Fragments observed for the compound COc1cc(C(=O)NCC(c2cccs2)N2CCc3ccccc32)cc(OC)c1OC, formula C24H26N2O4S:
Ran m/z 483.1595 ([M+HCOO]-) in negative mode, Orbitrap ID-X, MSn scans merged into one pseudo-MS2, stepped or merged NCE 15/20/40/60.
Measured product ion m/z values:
+++ [30-100%]: 44.9977 82.9960 437.1540 | ++ [5-30%]: 41.9984 94.9961 96.0039 116.0507 118.0663 130.0663 210.0768 214.0697 | + [0-5%]: 128.0507 193.0380 208.0616
